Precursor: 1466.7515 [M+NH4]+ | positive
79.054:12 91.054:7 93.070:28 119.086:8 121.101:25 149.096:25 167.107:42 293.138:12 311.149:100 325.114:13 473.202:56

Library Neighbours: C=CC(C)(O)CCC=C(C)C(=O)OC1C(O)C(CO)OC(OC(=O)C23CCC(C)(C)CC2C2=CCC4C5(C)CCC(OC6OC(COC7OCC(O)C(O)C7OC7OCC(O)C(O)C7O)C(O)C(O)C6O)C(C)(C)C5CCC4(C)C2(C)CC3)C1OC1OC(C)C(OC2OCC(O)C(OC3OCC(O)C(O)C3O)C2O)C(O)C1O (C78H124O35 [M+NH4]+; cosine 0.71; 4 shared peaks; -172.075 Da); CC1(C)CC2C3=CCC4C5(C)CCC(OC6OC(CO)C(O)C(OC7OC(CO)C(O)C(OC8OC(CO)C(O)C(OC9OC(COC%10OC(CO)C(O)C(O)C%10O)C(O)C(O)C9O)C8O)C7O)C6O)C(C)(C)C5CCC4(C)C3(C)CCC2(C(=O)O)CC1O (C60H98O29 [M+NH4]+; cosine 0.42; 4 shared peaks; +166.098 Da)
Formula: C70H112O31
Precursor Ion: C70H116NO31+
Fragments: 325.114 C12H21O10+, 167.107 C10H15O2+, 149.096 C10H13O+, 121.101 C9H13+, 79.054 C6H7+
Smiles: C=CC(C)(O)CCC=C(C)C(=O)OCC1OC(OC2CCC3(C)C(CCC4(C)C3CC=C3C5CC(C)(C)C(O)CC5(C(=O)O)CCC34C)C2(C)C)C(O)C(OC2OC(CO)C(O)C(OC3OC(CO)C(O)C(OC4OC(COC5OC(CO)C(O)C(O)C5O)C(O)C(O)C4O)C3O)C2O)C1O
Instrument: Orbitrap ID-X, MSn scans merged into one pseudo-MS2
Collision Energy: stepped or merged NCE 15/20/40/60
